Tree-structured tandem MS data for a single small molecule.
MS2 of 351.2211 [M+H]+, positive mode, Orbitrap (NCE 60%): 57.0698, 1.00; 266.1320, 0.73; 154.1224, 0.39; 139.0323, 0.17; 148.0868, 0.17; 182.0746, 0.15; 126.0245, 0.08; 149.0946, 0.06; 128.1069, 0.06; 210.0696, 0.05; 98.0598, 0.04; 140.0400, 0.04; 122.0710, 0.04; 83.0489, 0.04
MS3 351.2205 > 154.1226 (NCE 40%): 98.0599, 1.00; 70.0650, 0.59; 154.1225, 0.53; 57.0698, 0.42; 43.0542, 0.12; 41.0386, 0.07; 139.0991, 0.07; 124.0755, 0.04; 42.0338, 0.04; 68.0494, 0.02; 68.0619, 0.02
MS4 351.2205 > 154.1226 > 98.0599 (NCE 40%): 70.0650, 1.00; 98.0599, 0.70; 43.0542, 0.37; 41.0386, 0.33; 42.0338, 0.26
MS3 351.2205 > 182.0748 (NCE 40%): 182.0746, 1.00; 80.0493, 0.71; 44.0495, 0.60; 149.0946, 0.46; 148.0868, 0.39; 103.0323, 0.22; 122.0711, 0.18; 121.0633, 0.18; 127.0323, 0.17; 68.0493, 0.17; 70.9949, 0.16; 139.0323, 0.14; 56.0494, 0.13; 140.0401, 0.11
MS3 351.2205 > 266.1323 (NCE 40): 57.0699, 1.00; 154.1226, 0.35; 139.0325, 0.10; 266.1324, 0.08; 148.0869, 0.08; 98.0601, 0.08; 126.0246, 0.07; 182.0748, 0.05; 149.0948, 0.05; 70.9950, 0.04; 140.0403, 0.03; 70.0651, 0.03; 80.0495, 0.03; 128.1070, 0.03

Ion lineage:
C18H31N4OS+ -(C9H15N3S)-> C9H16NO+ -(C4H8)-> C5H8NO+
C18H31N4OS+ -(C10H19NO)-> C8H12N3S+
C18H31N4OS+ -(C5H11N)-> C13H20N3OS+
Q: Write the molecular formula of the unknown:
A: C18H30N4OS
Q: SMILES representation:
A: CC(C)(C)C(=O)N1CCN(c2nc(CN3CCCCC3)cs2)CC1
Q: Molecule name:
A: 2,2-DIMETHYL-1-(4-{4-[(PIPERIDIN-1-YL)METHYL]-1,3-THIAZOL-2-YL}PIPERAZIN-1-YL)PROPAN-1-ONE
